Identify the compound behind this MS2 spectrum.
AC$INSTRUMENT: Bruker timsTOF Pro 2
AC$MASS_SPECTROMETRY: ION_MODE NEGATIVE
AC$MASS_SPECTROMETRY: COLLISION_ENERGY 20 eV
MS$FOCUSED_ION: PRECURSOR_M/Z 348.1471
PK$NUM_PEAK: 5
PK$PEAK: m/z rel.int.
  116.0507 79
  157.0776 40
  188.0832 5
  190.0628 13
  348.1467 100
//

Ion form [M-H]-; neutral M computed as 348.1471 + 1.0073 = 349.1544.
Taking C19H19N5O2 from the 54 candidates at 10 ppm (+1.4 ppm error, RDBE 13).
Top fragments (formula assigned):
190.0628 C9H8N3O2-, loss of C10H10N2
188.0832 C10H10N3O-, loss of C9H8N2O
157.0776 C10H9N2-, loss of C9H9N3O2
Fragment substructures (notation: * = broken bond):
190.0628 *C(=O)Nc1cccc(C(=O)N(C)C)n1
188.0832 *NC(=O)c1cc(*)n(-c2ccccc2)n1
157.0776 *c1cc(C)n(-c2ccccc2)n1
The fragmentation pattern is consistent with Cc1cc(C(=O)Nc2cccc(C(=O)N(C)C)n2)nn1-c1ccccc1, formula C19H19N5O2.
